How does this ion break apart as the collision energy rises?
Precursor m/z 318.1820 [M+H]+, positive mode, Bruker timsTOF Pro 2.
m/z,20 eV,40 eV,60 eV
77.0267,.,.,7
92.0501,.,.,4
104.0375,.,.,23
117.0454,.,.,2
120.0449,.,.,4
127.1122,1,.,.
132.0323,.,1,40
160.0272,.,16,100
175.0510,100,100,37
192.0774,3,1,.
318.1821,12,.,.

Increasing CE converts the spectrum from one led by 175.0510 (C9H7N2O2+) to one led by 160.0272 (C8H4N2O2+).
Base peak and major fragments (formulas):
175.0510 C9H7N2O2+, 160.0272 C8H4N2O2+, 132.0323 C7H4N2O+, 104.0375 C6H4N2+
Top-ranked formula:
C17H23N3O3
Structure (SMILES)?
COc1cccn2ncc(C(=O)NC(C)(C)C3CCCCO3)c12
